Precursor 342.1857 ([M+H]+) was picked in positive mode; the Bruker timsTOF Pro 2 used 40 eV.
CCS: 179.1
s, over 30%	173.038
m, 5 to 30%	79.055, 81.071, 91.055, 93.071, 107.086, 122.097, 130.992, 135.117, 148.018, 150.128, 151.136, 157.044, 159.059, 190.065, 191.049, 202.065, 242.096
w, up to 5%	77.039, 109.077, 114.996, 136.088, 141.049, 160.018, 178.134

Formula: C16H27N3O3S
Precursor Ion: C16H28N3O3S+
Fragments: 150.128 C10H16N+; 135.117 C10H15+; 130.992 C3H3N2O2S+; 107.086 C8H11+; 93.071 C7H9+
Smiles: CC(C)n1cnc(S(=O)(=O)N2CCCC2C2CCCCC2O)c1
